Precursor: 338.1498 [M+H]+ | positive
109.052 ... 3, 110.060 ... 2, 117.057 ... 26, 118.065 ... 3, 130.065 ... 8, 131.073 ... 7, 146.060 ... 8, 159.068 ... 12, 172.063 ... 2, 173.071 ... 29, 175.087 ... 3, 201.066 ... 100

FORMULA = C19H19N3O3
FRAGMENTS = 201.066 C11H9N2O2+, 173.071 C10H9N2O+, 159.068 C10H9NO+, 146.060 C9H8NO+, 117.057 C8H7N+
SMILES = CCOc1ccc(NC(=O)NCc2ccnc(-c3ccco3)c2)cc1
INSTRUMENT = Orbitrap ID-X
COLLISION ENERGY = NCE 60%
